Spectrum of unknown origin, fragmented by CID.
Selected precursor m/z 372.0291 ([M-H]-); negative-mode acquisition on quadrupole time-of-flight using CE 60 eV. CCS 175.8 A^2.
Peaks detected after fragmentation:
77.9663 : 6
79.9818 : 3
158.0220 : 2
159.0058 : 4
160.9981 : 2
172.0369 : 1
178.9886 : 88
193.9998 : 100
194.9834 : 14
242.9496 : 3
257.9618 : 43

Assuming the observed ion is [M-H]-, M is 372.0291 + 1.0073 = 373.0364 Da.
Filtering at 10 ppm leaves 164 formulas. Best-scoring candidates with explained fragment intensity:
C15H13ClFNO7 -0.2 ppm, 100%
C14H13FNO8P +0.3 ppm, 100%
C13H15ClF3NO4S +0.4 ppm, 100%
Same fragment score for C13H15ClF3NO4S and C15H13ClFNO7; reported formula C13H15ClF3NO4S (error +0.4 ppm, RDBE 5).
Interpreting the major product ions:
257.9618 C7H4ClF3NO2S-, loss of C6H10O2
178.9886 C7H3ClF3-, loss of C6H11NO4S
77.9663 NO2S-, loss of C13H14ClF3O2
Confirmed: CC1OCCC1(O)CNS(=O)(=O)c1ccc(Cl)c(C(F)(F)F)c1 (C13H15ClF3NO4S).
Positional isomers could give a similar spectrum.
